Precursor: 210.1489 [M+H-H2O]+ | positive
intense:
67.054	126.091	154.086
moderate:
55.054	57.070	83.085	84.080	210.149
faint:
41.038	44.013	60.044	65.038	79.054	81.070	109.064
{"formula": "C12H21NO3", "fragments": "154.086 C8H12NO2+; 126.091 C7H12NO+; 84.080 C5H10N+; 83.085 C6H11+; 81.070 C6H9+; 67.054 C5H7+; 57.070 C4H9+; 55.054 C4H7+", "groups": "carboxylic acid; amide", "smiles": "CC(C)(C)NC(=O)CC1(C(=O)O)CCCC1", "instrument": "Orbitrap ID-X", "collision_energy": "stepped or merged NCE 15/20/60"}
